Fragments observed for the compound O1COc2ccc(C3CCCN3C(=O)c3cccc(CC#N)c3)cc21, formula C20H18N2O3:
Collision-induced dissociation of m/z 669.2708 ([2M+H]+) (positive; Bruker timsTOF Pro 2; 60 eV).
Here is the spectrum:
strong (>30%): 144.0452 175.0763
medium (5-30%): 117.0711 145.0657 213.1026
Collision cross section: 245.7
